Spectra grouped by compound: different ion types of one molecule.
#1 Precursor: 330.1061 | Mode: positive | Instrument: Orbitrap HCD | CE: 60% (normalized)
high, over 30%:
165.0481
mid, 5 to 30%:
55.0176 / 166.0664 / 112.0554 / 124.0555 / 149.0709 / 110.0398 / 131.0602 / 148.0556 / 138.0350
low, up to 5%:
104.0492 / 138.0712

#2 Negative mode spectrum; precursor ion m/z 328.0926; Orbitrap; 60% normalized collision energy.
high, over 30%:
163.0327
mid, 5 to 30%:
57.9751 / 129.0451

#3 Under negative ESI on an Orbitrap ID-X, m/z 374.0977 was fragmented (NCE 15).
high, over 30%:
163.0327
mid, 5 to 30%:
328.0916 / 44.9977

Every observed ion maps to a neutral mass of 329.0988 from 330.1061 as [M+H]+, 329.0999 from 328.0926 as [M-H]-, 329.0995 from 374.0977 as [M+HCOO]-.
Determine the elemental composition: C17H16FN3OS. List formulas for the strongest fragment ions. from the [M+HCOO]- precursor, 328.0916 C17H15FN3OS-. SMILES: Cc1cc(C)c(C#N)c(SCCC(=O)Nc2ccc(F)cc2)n1.
